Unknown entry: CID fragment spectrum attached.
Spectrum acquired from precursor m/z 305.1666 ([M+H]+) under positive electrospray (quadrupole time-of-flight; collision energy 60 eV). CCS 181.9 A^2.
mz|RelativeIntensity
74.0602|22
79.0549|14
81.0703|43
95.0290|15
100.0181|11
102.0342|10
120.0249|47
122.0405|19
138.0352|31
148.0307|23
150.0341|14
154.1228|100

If [M+H]+ is correct, the neutral compound is 305.1666 - 1.0073 = 304.1593 Da.
Accurate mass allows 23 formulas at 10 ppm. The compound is C17H21FN2O2 (+2.0 ppm, 8 rings plus double bonds).
Fragment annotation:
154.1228 C9H16NO+, loss of C8H6FNO
138.0352 C7H5FNO+, loss of C10H17NO
122.0405 C7H5FN+, loss of C10H17NO2
120.0249 C7H3FN+, loss of C10H19NO2
102.0342 C7H4N+, loss of C10H18FNO2
100.0181 C7H2N+, loss of C10H20FNO2
95.0290 C6H4F+, loss of C11H18N2O2
81.0703 C6H9+, loss of C11H13FN2O2
74.0602 C3H8NO+, loss of C14H14FNO
Annotated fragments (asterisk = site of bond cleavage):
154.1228 *C(=O)N(C)CC1CCCCC1
138.0352 *Oc1ccc(C#N)c(F)c1
122.0405 *c1ccc(C#N)c(F)c1
120.0249 *c1ccc(C#N)c(F)c1
Candidate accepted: CN(CC1CCCCC1)C(=O)COc1ccc(C#N)c(F)c1, C17H21FN2O2.
